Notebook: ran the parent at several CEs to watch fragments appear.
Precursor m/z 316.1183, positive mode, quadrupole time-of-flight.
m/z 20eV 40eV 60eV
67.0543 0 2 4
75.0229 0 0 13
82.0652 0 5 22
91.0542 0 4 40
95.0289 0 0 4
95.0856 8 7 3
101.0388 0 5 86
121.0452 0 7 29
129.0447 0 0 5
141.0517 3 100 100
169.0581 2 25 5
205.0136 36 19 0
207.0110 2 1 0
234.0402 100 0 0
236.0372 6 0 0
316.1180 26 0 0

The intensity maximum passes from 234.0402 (C9H10F2NO2S+) at low energy to 141.0517 (C8H7F2+) at high energy.
adduct	[M+H]+
fragments	234.0402 C9H10F2NO2S+, 205.0136 C8H7F2O2S+, 141.0517 C8H7F2+, 121.0452 C8H6F+, 101.0388 C8H5+, 91.0542 C7H7+, 82.0652 C5H8N+, 75.0229 C6H3+
formula	C15H19F2NO2S
name	1-[4-(1,1-difluoroethyl)benzenesulfonyl]-octahydrocyclopenta[b]pyrrole
smiles	CC(F)(F)c1ccc(S(=O)(=O)N2CCC3CCCC32)cc1
